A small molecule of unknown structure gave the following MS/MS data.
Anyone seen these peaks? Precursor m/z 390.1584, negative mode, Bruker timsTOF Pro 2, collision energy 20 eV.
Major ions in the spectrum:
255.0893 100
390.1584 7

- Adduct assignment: [M-H]-
- Elemental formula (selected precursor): C21H20N5O3-
- Product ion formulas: 255.0893 C13H11N4O2-
- Any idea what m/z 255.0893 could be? C13H11N4O2-
- Seeing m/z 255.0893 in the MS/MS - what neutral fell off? C8H9NO
- Predicted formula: C21H21N5O3
- Sum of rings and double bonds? 14
- What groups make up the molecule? amide; lactam; methoxy; benzene ring; pyridine; pyrazole
- Predicted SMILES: COc1ccccc1N1CC(C(=O)Nc2cnn(Cc3ccncc3)c2)CC1=O
- Name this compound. 1-(2-methoxyphenyl)-5-oxo-N-{1-[(pyridin-4-yl)methyl]-1H-pyrazol-4-yl}pyrrolidine-3-carboxamide
